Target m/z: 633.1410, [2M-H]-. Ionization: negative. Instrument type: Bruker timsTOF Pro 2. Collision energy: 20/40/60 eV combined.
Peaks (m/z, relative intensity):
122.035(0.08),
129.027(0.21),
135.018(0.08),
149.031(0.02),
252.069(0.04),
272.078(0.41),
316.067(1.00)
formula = C11H10F3N5O3
fragments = 135.018 C4H2F3N2-; 129.027 C5H3F2N2-; 122.035 C5H4N3O-
smiles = O=C(O)Cn1cc(NC(=O)Cn2ccc(C(F)(F)F)n2)cn1
